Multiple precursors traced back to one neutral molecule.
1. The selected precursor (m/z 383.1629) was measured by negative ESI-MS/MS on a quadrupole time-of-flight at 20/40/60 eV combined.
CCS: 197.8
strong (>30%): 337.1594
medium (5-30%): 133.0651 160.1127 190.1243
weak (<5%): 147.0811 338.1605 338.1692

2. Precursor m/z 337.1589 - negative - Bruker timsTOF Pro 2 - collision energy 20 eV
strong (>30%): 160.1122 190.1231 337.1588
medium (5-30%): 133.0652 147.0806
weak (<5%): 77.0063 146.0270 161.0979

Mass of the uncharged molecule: 338.1647 from 383.1629 as [M+HCOO]-; 338.1662 from 337.1589 as [M-H]-.
- Predicted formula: C17H26N2O3S
- For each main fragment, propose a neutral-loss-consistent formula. from the [M+HCOO]- precursor, 337.1594 C17H25N2O3S-, 190.1243 C12H16NO-, 160.1127 C11H14N-, 147.0811 C10H11O-, 133.0651 C9H9O-
- Inferred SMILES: CCc1ccc(C2CN(C(=O)NC(C)CS(C)=O)CCO2)cc1
